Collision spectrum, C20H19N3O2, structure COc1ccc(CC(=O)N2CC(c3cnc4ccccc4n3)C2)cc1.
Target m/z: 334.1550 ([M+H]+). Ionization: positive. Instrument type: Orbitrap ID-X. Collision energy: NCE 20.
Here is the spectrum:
strong (>30%): 157.076
medium (5-30%): 334.155 187.087 186.103 169.076 121.065
weak (<5%): 150.091
